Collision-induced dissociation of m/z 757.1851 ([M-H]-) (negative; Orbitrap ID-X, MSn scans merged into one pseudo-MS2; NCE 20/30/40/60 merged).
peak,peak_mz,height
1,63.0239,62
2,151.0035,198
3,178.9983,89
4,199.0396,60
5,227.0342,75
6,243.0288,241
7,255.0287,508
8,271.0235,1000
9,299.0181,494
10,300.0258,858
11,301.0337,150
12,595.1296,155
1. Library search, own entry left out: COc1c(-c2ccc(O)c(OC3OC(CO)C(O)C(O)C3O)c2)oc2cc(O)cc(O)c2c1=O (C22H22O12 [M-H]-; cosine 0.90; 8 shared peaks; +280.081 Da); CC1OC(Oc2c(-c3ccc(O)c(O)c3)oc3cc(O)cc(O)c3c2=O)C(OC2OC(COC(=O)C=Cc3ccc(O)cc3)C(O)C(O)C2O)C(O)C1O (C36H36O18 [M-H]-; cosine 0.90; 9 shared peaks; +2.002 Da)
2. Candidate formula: C32H38O21
3. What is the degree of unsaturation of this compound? 14
4. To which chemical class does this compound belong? Flavonoid glycosides
5. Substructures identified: phenol; alcohol; glycoside; benzene ring
6. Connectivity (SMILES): O=c1c(OC2OC(CO)C(O)C(OC3OC(CO)C(O)C(O)C3OC3OCC(O)C(O)C3O)C2O)c(-c2ccc(O)c(O)c2)oc2cc(O)cc(O)c12
